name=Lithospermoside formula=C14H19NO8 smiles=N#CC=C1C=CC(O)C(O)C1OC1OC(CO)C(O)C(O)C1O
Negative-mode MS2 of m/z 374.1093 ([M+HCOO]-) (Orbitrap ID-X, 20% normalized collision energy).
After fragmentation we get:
292.082[16]  179.055[3]  177.055[2]  166.050[10]  161.045[23]  159.029[2]  148.040[100]  132.045[3]  130.029[3]  121.029[11]  119.034[3]  113.024[5]  101.024[7]  89.024[7]  71.013[6]  59.013[4]
